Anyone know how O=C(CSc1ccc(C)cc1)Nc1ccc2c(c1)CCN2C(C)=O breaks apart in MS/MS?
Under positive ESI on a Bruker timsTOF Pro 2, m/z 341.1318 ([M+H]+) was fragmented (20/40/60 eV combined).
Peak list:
132.0813 178
133.0768 85
134.0845 112
135.0921 188
137.0426 167
175.0870 81
177.1031 999
341.1323 124
